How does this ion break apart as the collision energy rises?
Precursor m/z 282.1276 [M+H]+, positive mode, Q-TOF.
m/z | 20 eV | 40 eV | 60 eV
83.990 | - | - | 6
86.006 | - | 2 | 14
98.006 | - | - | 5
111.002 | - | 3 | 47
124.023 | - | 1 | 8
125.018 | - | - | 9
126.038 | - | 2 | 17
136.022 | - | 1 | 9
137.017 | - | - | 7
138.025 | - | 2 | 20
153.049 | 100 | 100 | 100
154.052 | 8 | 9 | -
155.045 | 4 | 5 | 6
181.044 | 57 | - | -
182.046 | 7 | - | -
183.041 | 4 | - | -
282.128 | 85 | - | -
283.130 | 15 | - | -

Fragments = 181.044 C8H9N2OS+; 153.049 C7H9N2S+; 138.025 C6H6N2S+; 126.038 C6H8NS+; 111.002 C4H3N2S+; 86.006 C3H4NS+
Formula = C13H19N3O2S
Smiles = O=C(NC1CCOCC1)C1CCCN1c1nccs1
